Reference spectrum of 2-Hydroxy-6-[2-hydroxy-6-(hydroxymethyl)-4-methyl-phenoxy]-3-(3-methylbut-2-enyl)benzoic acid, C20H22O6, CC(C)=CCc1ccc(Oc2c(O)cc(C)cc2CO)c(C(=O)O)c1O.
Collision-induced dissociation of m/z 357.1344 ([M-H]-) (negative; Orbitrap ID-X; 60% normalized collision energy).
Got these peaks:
BIG PEAKS, over 30% | 121.029 [C7H5O2-], 122.037 [C7H6O2-], 123.045 [C7H7O2-], 135.045 [C8H7O2-], 151.040 [C8H7O3-], 152.048 [C8H8O3-], 153.056 [C8H9O3-]
MID-SIZE PEAKS, 5 to 30% | 177.092 [C11H13O2-]
